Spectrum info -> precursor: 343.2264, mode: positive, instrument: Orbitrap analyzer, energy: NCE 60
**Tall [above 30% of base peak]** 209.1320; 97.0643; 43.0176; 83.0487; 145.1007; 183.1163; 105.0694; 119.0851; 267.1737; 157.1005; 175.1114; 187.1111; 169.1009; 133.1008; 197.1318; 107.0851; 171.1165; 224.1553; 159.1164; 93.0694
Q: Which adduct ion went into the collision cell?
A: [M+H]+
Q: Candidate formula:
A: C22H30O3
Q: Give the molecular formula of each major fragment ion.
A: 209.1320 C16H17+, 183.1163 C14H15+, 145.1007 C11H13+, 119.0851 C9H11+, 105.0694 C8H9+, 97.0643 C6H9O+, 83.0487 C5H7O+, 43.0176 C2H3O+
Q: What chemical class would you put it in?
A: Lipids and lipid-like molecules > Steroids and steroid derivatives > Pregnane steroids
Q: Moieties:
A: ketone, alcohol, steroid-type tetracycle
Q: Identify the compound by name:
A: megestrol
Q: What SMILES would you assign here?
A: CC(=O)C1(O)CCC2C3C=C(C)C4=CC(=O)CCC4(C)C3CCC21C
